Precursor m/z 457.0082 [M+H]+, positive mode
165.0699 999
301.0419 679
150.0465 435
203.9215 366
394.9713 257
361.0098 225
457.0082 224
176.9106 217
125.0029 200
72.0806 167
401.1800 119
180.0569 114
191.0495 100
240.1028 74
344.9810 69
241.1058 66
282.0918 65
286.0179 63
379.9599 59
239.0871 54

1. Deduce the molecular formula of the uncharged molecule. C17H15BrClFN4O3
2. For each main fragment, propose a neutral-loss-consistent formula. 394.9713 C15H10BrClFN4O+; 203.9215 C6H4BrClN+; 180.0569 C8H7FN3O+
3. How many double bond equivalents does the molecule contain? 11
4. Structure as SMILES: Cn1cnc2c(F)c(Nc3ccc(Br)cc3Cl)c(C(=O)NOCCO)cc21
5. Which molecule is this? Selumetinib
6. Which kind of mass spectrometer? Orbitrap ID-X
7. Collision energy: merged NCE 20/30/60
